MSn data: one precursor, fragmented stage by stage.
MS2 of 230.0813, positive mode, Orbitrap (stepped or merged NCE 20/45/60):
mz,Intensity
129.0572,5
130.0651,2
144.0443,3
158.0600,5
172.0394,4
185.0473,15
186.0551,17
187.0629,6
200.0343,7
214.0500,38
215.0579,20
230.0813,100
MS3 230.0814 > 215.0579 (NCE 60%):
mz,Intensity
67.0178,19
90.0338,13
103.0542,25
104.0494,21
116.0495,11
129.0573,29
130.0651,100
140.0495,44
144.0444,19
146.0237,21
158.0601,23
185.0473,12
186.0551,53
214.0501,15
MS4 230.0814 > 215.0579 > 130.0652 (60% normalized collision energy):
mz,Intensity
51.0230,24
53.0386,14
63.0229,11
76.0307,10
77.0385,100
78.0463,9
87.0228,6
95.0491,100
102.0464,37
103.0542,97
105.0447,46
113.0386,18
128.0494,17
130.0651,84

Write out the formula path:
C13H12NO3+ -(CH3)-> C12H9NO3+
Question: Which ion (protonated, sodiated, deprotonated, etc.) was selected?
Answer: [M+H]+
Question: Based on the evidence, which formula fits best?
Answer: C13H11NO3
Question: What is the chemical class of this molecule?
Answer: Quinolines and derivatives / Furanoquinolines
Question: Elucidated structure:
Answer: COc1ccc2nc3occc3c(OC)c2c1
Question: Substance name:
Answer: Pteleine
